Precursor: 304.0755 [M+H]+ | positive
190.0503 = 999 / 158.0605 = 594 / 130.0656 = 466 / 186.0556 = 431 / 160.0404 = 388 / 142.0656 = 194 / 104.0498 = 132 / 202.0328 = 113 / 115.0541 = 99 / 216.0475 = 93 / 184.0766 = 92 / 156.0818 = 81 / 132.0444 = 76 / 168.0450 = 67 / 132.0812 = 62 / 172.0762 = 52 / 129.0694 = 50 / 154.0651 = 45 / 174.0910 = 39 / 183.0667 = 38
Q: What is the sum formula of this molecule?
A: C14H13N3O3S
Q: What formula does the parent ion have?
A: C14H14N3O3S+
Q: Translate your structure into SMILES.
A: COC(=O)c1cccc2c1CCCN2C(=O)c1cnns1
Q: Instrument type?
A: Bruker timsTOF Pro 2
Q: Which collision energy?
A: 40 eV
Q: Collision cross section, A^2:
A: 170.1
